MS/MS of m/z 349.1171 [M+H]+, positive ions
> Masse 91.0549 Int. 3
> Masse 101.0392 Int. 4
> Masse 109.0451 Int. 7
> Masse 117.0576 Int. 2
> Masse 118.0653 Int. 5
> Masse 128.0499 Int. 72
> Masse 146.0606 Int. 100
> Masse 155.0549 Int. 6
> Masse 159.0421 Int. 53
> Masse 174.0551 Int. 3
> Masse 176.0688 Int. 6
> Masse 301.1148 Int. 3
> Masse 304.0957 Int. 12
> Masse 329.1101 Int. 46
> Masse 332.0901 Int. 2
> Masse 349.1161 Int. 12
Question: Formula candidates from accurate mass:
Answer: C12H26ClFN2O2S2 (-2.9 ppm), C9H17F4N6O2P (+3.3 ppm), C18H15F3N2O2 (+3.6 ppm), C14H22FN2O3PS (+7.3 ppm), C18H21FN2S2 (-9.2 ppm); 95 CHNOPSFCl formulas within 10 ppm
Question: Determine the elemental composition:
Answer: C18H15F3N2O2
Question: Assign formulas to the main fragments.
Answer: 159.0421 C8H6F3+; 146.0606 C9H8NO+; 128.0499 C9H6N+
Question: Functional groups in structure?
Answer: amide, lactam, benzene ring, trifluoromethyl
Question: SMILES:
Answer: O=C1CC(C(=O)NCc2ccc(C(F)(F)F)cc2)c2ccccc2N1
Question: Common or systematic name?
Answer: 2-oxo-N-{[4-(trifluoromethyl)phenyl]methyl}-1,2,3,4-tetrahydroquinoline-4-carboxamide
Question: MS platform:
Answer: Bruker timsTOF Pro 2
Question: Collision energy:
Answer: 20/40/60 eV combined
